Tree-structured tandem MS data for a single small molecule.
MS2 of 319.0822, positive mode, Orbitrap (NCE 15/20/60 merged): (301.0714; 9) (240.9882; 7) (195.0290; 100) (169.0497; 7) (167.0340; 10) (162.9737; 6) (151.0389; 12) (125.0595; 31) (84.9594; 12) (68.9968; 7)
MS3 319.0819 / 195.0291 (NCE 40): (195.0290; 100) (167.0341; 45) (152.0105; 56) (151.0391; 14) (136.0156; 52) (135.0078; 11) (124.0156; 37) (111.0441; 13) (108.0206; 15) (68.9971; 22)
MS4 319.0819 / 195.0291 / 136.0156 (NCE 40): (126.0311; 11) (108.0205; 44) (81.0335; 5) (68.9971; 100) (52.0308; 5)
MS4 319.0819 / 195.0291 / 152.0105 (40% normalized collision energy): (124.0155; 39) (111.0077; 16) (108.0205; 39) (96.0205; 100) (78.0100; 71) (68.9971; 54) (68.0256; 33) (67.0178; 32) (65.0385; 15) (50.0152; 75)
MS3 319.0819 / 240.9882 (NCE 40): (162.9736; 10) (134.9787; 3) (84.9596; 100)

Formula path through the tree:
C16H15O7+, minus C7H8O2 gives C9H7O5+, minus C2H3O2 gives C7H4O3+
C16H15O7+, minus C7H8O2 gives C9H7O5+, minus C2H3O gives C7H4O4+
Question: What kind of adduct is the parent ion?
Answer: [M+H]+
Question: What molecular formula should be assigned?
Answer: C16H14O7
Question: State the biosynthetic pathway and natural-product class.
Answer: Polyketides; Aromatic polyketides; Benzophenones
Question: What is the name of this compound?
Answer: methyl 2-(2,6-dihydroxy-4-methylbenzoyl)-3,5-dihydroxybenzoate
Question: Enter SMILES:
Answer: COC(=O)c1cc(O)cc(O)c1C(=O)c1c(O)cc(C)cc1O
